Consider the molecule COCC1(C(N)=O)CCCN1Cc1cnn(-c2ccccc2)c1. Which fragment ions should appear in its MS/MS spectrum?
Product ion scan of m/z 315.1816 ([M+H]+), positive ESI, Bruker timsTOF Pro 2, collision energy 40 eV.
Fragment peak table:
Masse 157.076 Int. 100 = C10H9N2+; Masse 156.068 Int. 4 = C10H8N2+; Masse 142.053 Int. 3 = C9H6N2+; Masse 140.050 Int. 2 = C10H6N+; Masse 130.065 Int. 12; Masse 128.050 Int. 11 = C9H6N+; Masse 117.058 Int. 4; Masse 104.050 Int. 3; Masse 103.054 Int. 2; Masse 77.038 Int. 3 = C6H5+
Collision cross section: 178.6
